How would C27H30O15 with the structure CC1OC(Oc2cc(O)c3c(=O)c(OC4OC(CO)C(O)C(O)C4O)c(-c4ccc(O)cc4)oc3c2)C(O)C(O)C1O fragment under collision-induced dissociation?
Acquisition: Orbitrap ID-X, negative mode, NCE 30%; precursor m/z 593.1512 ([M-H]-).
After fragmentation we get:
strong: 285.0390 [C15H9O6-], 431.0963 [C21H19O10-], 430.0894 [C21H18O10-], 447.0914 [C21H19O11-] | medium: 283.0229 [C15H7O6-], 593.1490 [C27H29O15-]
